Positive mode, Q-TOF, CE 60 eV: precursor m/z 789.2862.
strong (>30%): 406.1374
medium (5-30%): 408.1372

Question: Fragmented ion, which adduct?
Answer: [2M+Na]+
Question: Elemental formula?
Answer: C18H23F2N3O2S
